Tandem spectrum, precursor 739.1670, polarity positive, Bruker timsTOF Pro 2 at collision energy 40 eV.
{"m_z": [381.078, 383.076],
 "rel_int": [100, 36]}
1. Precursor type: [2M+Na]+
2. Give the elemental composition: C19H16ClFN2O2
